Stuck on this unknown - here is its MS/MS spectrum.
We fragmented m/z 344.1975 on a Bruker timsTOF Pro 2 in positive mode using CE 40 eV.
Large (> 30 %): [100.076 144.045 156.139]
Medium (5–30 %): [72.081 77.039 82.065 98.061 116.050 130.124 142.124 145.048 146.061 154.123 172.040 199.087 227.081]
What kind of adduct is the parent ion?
[M+H]+
Give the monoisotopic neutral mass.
343.1896
Which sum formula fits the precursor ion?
C19H26N3O3+
Interpreted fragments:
156.139 C9H18NO+, 154.123 C9H16NO+, 144.045 C9H6NO+, 116.050 C8H6N+, 100.076 C5H10NO+
Fragment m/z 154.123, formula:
C9H16NO+
Lost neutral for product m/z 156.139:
C10H8N2O2
What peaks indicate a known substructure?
100.076 = methylene-morpholinium
Which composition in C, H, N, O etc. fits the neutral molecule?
C19H25N3O3
RDBE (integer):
9
List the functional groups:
amide, tertiary amine, benzene ring, morpholine
Any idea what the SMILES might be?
CC(C)CN1CCOC(CNC(=O)c2cc(-c3ccccc3)no2)C1
What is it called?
N-{[4-(2-methylpropyl)morpholin-2-yl]methyl}-3-phenyl-1,2-oxazole-5-carboxamide
